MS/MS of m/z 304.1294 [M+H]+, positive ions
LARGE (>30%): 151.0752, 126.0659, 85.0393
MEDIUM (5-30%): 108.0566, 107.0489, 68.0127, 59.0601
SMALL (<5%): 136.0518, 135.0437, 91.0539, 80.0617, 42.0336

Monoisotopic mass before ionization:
303.1219
Formulas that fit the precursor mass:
C15H17N3O4 (+0.7 ppm), C13H19F2N3OS (+1.4 ppm), C12H21ClF3NO2 (+2.7 ppm); 18 CHNOPSFCl formulas within 5 ppm
What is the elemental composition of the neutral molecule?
C15H17N3O4
Annotated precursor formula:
C15H18N3O4+
Peak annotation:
151.0752 C9H11O2+, 126.0659 C5H8N3O+, 107.0489 C7H7O+
Structure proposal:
COc1cc(NC(=O)Cc2ccc(OC)c(OC)c2)ncn1
MS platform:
Orbitrap ID-X
Energy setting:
NCE 60
